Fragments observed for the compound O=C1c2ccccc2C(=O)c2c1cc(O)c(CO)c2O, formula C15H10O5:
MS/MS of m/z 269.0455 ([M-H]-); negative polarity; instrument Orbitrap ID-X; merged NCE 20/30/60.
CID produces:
167.0498[3]
195.0444[17]
197.0601[3]
211.0394[2]
223.0393[15]
251.0342[100]
269.0445[65]
